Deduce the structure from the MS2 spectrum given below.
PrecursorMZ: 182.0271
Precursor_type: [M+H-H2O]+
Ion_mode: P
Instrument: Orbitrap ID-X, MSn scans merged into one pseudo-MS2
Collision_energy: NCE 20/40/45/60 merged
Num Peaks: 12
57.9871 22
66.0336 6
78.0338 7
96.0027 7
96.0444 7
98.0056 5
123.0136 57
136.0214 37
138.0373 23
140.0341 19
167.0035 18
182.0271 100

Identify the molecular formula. C8H9NO3S
Tentative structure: O1CCCC1c1ncc(C(=O)O)s1
